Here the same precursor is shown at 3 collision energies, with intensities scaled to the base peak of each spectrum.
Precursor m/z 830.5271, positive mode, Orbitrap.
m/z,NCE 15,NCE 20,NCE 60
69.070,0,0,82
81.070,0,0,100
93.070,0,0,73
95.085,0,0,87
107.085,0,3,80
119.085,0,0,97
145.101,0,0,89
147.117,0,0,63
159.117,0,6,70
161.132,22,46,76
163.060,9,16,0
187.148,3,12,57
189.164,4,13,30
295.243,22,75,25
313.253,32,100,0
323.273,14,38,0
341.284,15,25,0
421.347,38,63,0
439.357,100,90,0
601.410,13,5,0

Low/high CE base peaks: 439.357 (C30H47O2+) / 81.070 (C6H9+).
Ion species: [M+NH4]+. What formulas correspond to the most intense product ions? 601.410 C36H57O7+, 439.357 C30H47O2+, 421.347 C30H45O+, 341.284 C24H37O+, 323.273 C24H35+, 313.253 C22H33O+, 295.243 C22H31+, 189.164 C14H21+. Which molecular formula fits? C43H72O14. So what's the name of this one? Karaviloside V. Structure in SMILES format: COC1C=C2C(CCC(OC3OC(CO)C(O)C(O)C3O)C2(C)C)C2(C)CCC3(C)C(C(C)C(O)C(C=C(C)C)OC4OC(CO)C(O)C(O)C4O)CCC3(C)C12. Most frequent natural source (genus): Momordica.
